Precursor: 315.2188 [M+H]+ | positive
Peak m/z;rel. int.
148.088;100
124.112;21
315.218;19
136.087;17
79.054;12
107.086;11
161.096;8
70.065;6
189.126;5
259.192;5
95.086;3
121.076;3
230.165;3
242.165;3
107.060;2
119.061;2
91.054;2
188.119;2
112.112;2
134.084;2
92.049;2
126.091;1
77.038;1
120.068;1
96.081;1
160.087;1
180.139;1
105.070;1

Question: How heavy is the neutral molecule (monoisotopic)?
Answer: 314.2107
Question: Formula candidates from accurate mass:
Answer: C18H26N4O (+2.7 ppm), C12H28F2N4O3 (-4.5 ppm), C17H30O5 (+7.0 ppm); 13 CHNOPSFCl formulas within 10 ppm
Question: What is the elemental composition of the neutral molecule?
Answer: C18H26N4O
Question: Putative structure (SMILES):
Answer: C1Cc2ncnc(N3CCCC3C3CCCN3C(=O)CC)c2C1
Question: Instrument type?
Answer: Bruker timsTOF Pro 2
Question: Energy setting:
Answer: 40 eV
Question: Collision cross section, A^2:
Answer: 172.2
